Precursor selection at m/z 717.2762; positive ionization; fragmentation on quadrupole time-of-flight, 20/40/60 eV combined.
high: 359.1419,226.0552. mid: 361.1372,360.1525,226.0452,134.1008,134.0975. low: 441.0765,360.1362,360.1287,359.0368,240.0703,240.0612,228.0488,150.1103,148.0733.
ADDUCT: [2M+H]+
FORMULA: C19H22N2O3S
FRAGMENTS: 134.0975 C9H12N+
RDBE: 10
SMILES: CN1CCN(C(=O)c2ccc(S(C)(=O)=O)cc2)C(c2ccccc2)C1
